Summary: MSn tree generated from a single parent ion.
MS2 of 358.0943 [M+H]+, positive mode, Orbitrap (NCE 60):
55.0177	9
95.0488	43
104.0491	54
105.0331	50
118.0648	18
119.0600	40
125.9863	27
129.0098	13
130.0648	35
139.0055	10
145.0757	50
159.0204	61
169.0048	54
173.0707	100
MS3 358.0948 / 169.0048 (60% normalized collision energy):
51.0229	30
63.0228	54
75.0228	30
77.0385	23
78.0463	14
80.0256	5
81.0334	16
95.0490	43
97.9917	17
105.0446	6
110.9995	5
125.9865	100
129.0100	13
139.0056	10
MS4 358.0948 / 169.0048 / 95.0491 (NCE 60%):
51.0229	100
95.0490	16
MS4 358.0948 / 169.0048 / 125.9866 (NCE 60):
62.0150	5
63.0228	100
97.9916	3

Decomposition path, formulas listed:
C18H17ClN3O3+, minus C10H11N3O gives C8H6ClO2+, minus C2H3O gives C6H3ClO+
Which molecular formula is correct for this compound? C18H16ClN3O3. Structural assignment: c1(OC)cc(Cl)cc(C(=O)NCCc2nnc(-c3ccccc3)o2)c1.
